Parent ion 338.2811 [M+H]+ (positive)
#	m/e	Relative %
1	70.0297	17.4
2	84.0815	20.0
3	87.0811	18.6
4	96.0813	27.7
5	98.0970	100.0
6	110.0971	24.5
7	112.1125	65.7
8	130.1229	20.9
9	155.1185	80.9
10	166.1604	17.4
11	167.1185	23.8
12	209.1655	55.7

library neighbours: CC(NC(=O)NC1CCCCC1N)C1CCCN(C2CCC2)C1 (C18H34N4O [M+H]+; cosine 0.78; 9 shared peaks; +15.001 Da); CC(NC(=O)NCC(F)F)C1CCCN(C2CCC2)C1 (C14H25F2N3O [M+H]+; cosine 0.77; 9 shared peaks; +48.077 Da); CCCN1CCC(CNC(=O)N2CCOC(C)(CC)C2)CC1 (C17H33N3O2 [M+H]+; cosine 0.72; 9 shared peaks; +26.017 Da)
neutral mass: 337.2729
candidate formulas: C12H35N9S (+0.6 ppm), C19H35N3O2 (+2.7 ppm), C12H32FN9O (+7.2 ppm), C17H34F3N3 (+9.9 ppm); 8 CHNOPSFCl formulas within 10 ppm
formula: C19H35N3O2
fragments: 155.1185 C8H15N2O+; 112.1125 C7H14N+; 98.0970 C6H12N+
name: N-[1-(1-cyclobutylpiperidin-3-yl)ethyl]-2-ethyl-2-methylmorpholine-4-carboxamide
smiles: CCC1(C)CN(C(=O)NC(C)C2CCCN(C3CCC3)C2)CCO1
instrument: Bruker timsTOF Pro 2
collision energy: 60 eV
ccs: 190.1
